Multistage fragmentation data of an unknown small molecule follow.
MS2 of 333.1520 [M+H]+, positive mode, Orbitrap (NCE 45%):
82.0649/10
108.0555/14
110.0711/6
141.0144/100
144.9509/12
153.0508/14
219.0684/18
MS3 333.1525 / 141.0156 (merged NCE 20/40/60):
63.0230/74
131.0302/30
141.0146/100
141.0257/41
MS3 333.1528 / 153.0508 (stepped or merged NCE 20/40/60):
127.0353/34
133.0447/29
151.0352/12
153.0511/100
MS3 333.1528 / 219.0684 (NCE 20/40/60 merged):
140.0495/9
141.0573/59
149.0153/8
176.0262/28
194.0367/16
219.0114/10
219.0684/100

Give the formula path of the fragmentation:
C17H19F2N4O+, minus C10H16N4 gives C7H3F2O+
Which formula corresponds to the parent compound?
C17H18F2N4O
Annotated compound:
4-(4-cyclopropyl-4H-1,2,4-triazol-3-yl)-1-(3,5-difluorobenzoyl)piperidine
What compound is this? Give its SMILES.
C1CN(C(=O)c2cc(F)cc(F)c2)CCC1c1nncn1C1CC1
